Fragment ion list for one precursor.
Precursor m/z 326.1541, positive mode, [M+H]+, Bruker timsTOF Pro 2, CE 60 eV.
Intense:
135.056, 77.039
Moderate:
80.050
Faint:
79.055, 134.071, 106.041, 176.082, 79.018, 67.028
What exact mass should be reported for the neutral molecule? 325.1460
Main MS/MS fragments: 135.056 C7H7N2O+; 134.071 C7H8N3+; 80.050 C5H6N+
Identify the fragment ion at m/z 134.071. C7H8N3+
Elemental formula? C15H23N3O3S
Equivalents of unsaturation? 6
Which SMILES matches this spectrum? O=S1(=O)CCC(NC(=O)c2cc(C3CC3)nn2C(C)(C)C)C1
